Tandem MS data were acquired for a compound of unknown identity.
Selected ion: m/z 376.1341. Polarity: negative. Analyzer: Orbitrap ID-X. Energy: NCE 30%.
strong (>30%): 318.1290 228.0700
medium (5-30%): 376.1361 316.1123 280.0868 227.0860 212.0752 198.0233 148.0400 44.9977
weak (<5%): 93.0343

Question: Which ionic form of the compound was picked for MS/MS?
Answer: [M-H]-
Question: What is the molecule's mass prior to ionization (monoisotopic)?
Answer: 377.1409
Question: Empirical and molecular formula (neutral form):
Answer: C18H23N3O4S
Question: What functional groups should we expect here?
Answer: amide; sulfonamide; benzene ring; pyridine
Question: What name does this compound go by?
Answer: 2-[4-(butan-2-ylsulfamoyl)phenoxy]-N-(pyridin-4-ylmethyl)acetamide
Question: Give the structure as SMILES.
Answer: CCC(C)NS(=O)(=O)c1ccc(OCC(=O)NCc2ccncc2)cc1
